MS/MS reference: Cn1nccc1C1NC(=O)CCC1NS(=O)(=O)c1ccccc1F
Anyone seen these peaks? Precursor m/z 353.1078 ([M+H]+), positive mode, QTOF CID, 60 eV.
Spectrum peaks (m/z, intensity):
#m/z (Th),Abund,Annotation
83.0610,41,C4H7N2+
95.0309,37,
95.0615,34,
107.0614,23,
109.0763,24,C6H9N2+
119.0605,14,C7H7N2+
121.0768,26,
133.0764,41,C8H9N2+
134.0721,24,
148.0875,100,
150.1031,67,C8H12N3+
176.0829,13,
